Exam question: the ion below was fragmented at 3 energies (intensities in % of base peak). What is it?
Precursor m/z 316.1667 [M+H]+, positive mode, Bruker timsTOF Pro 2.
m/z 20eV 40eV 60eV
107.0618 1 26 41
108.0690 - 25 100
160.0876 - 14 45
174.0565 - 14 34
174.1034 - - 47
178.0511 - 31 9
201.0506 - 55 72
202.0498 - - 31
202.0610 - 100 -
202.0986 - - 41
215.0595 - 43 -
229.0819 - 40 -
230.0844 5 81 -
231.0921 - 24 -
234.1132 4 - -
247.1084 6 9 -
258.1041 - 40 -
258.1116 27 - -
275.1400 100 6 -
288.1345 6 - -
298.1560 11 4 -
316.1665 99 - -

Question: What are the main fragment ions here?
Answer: 298.1560 C17H20N3O2+, 178.0511 C9H8NO3+, 174.0565 C10H8NO2+, 108.0690 C6H8N2+, 107.0618 C6H7N2+
Question: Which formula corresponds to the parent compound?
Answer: C17H21N3O3
Question: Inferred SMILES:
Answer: CCOc1cc(NC(=O)c2cc(C)nc(C)n2)cc(OCC)c1
